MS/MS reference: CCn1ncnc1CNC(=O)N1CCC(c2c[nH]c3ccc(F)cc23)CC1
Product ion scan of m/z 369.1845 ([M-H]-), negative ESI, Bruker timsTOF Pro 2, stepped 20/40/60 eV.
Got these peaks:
[160.0574, 12] [C10H7FN-] / [173.0651, 8] [C11H8FN-] / [217.1149, 100] [C13H14FN2-] / [369.1848, 47] [C19H22FN6O-]
